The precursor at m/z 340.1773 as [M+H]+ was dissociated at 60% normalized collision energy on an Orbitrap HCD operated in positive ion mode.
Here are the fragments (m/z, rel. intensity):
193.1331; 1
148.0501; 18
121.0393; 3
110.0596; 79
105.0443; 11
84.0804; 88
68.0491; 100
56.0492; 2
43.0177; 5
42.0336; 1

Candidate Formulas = C15H30FNO2S2 (-0.5 ppm), C9H23FN9O2P (+1.1 ppm), C18H21N5O2 (+1.5 ppm), C15H22FN5O3 (-1.9 ppm), C14H26FNO7 (+2.0 ppm); 16 CHNOPSFCl formulas within 5 ppm
Formula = C18H21N5O2
Fragments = 148.0501 C7H6N3O+; 110.0596 C6H8NO+; 105.0443 C6H5N2+; 84.0804 C5H10N+; 68.0491 C4H6N+
Diagnostic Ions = 84.0804 = tetrahydropyridinium (piperidine type)
Smiles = Cc1noc(C)c1CN1CCCCC1c1nc(-c2cccnc2)no1
Name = 3-(5-{1-[(3,5-DIMETHYL-1,2-OXAZOL-4-YL)METHYL]PIPERIDIN-2-YL}-1,2,4-OXADIAZOL-3-YL)PYRIDINE
